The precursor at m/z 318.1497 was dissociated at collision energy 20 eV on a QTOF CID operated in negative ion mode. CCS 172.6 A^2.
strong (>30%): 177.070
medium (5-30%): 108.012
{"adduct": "[M-H]-", "candidate_formulas": "C21H21NO2 (-0.8 ppm), C13H25N3O4S (+1.3 ppm), C16H24F3NS (-3.7 ppm), C17H17N7 (+7.6 ppm); 30 CHNOPSFCl formulas within 10 ppm", "formula": "C13H25N3O4S", "precursor_ion": "C13H24N3O4S-", "rdbe": "3", "groups": "sulfonamide; urea; pyrrolidine", "smiles": "CCNS(=O)(=O)C1CCN(C(=O)NCCC2CCOC2)C1"}
